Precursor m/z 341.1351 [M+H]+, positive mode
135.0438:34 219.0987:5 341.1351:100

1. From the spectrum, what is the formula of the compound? C16H16N6O3
2. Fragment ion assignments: 219.0987 C9H11N6O+, 135.0438 C8H7O2+
3. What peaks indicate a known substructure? 135.0438 = methylenedioxybenzyl or methoxybenzoyl
4. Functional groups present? alcohol, benzene ring, pyrimidine
5. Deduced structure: OCCNc1nc(NCc2ccc3c(c2)OCO3)nc2nccnc12
6. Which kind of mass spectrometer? Orbitrap ID-X
7. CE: NCE 20
